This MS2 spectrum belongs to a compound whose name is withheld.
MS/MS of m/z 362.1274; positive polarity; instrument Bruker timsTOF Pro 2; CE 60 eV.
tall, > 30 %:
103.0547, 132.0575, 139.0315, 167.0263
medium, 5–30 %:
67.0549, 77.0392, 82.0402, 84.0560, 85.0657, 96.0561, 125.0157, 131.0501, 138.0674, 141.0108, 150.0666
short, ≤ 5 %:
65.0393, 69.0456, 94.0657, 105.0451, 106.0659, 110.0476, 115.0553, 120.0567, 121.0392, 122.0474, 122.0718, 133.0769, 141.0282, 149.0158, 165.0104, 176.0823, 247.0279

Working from [M+H]+: M = 362.1274 - 1.0073 = 361.1201 Da.
Elemental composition C18H20ClN3O3 (+2.2 ppm, RDBE 10), picked from 89 formulas within 10 ppm.
Top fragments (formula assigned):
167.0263 C9H8ClO+, loss of C9H13N3O2
139.0315 C8H8Cl+, loss of C10H13N3O3
131.0501 C9H7O+, loss of C9H14ClN3O2
103.0547 C8H7+, loss of C10H14ClN3O3
77.0392 C6H5+, loss of C12H16ClN3O3; phenyl
Proposed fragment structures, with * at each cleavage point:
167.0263 *C1COc2ccc(Cl)cc2C1
131.0501 *c1ccc2c(c1)CC(*)CO2
Conclusion: 6-chloro-N-{1-[(oxolan-2-yl)methyl]-1H-pyrazol-4-yl}-3,4-dihydro-2H-1-benzopyran-3-carboxamide, C18H20ClN3O3, O1CCCC1Cn1cc(NC(=O)C2COc3ccc(Cl)cc3C2)cn1.
